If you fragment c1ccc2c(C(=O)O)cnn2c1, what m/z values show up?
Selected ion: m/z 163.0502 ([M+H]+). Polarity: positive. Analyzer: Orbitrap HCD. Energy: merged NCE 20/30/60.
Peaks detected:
STRONG (over 30%) | 145.0395 [C8H5N2O+] / 163.0502 [C8H7N2O2+]
MEDIUM (5 to 30%) | 63.0226 / 65.0383 / 78.0335 / 85.0291 / 90.0335 / 92.0491 / 96.0440 / 117.0443 [C7H5N2+] / 119.0601 [C7H7N2+] / 135.0551 [C7H7N2O+] / 146.0235 [C8H4NO2+]
WEAK (up to 5%) | 118.0522 [C7H6N2+]
